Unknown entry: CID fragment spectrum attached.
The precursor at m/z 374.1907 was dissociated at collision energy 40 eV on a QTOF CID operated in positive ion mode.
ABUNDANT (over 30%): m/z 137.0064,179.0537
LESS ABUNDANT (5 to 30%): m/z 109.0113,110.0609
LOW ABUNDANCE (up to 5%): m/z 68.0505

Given [M+H]+, one obtains M = 374.1907 - 1.0073 = 373.1834 Da.
Formula: C20H27N3O2S, +2.7 ppm, RDBE 9 (one of 67 candidates at 10 ppm).
Explaining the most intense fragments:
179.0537 C10H11OS+, loss of C10H17N3O
137.0064 C7H5OS+, loss of C13H23N3O
110.0609 C6H8NO+, loss of C14H20N2OS
109.0113 C6H5S+, loss of C14H23N3O2
Fragment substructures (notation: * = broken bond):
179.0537 *C(=O)c1ccc(SC(C)C)cc1
137.0064 *Sc1ccc(C(*)=O)cc1
110.0609 *Cc1c(C)noc1C
109.0113 *Sc1ccc(*)cc1
Result: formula C20H27N3O2S, SMILES Cc1noc(C)c1CN1CCN(C(=O)c2ccc(SC(C)C)cc2)CC1
